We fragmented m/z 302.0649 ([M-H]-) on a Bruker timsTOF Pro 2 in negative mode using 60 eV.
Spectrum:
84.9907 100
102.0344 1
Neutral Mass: 303.0718
Precursor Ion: C13H11F3NO4-
Fragments: 84.9907 CF3O-
Formula: C13H12F3NO4
Rdbe: 7
Groups: carboxylic acid; amide; benzene ring; trifluoromethyl
Name: 1-({[2-(trifluoromethoxy)phenyl]methyl}carbamoyl)cyclopropane-1-carboxylic acid
Smiles: O=C(O)C1(C(=O)NCc2ccccc2OC(F)(F)F)CC1
